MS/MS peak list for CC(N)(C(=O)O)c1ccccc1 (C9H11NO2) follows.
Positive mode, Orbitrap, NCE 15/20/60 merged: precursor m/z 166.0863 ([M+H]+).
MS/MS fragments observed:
149.0593 (999) [C9H9O2+] 103.0539 (892) [C8H7+] 95.0488 (276) 43.0177 (254) [C2H3O+] 121.0645 (215) [C8H9O+] 131.0488 (151) [C9H7O+] 77.0383 (54) [C6H5+] 79.0539 (35) [C6H7+]
